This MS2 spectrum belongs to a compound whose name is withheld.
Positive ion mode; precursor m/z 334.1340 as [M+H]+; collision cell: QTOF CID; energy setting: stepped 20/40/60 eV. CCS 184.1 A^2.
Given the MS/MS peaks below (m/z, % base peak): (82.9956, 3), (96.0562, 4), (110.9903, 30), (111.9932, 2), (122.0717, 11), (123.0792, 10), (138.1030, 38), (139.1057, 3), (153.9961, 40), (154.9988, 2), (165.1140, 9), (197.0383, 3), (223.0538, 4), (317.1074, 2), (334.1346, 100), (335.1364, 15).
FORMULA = C15H19N5O2S
SMILES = CC(C)c1nnc2n1CCN(C(=O)c1ccc(C(N)=O)s1)C2C
